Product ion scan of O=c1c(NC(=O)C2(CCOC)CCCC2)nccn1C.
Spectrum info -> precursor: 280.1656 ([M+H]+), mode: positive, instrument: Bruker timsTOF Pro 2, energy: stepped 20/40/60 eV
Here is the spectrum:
67.0547 10 C5H7+
93.0706 6 C7H9+
95.0863 100 C7H11+
127.1128 24 C8H15O+
155.1077 11 C9H15O2+
